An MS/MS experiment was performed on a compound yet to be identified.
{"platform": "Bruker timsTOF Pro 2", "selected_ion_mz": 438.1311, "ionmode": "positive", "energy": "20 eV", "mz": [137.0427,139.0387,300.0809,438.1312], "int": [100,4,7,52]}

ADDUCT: [M+H]+
FORMULA: C23H23N3O2S2
SMILES: COc1ccc(-c2cc3nc(CN(C)Cc4ccc(SC)cc4)[nH]c(=O)c3s2)cc1
